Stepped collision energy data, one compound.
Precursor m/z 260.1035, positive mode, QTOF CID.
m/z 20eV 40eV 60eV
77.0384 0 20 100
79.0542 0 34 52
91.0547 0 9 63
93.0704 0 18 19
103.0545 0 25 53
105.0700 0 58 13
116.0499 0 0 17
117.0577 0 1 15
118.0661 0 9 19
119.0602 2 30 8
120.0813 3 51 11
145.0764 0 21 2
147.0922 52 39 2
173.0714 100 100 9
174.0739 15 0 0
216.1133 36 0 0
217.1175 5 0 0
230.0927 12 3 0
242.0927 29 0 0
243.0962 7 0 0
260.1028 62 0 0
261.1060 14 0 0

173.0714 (C10H9N2O+) rules the low-energy spectrum, and 77.0384 (C6H5+) rules the high-energy one.
Selected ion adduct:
[M+H]+
Which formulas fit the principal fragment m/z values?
242.0927 C13H12N3O2+, 230.0927 C12H12N3O2+, 216.1133 C12H14N3O+, 173.0714 C10H9N2O+, 147.0922 C9H11N2+, 145.0764 C9H9N2+, 119.0602 C7H7N2+, 105.0700 C8H9+
Formula:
C13H13N3O3
What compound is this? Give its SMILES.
CCc1ccc(-c2noc(C3COC(=O)N3)n2)cc1
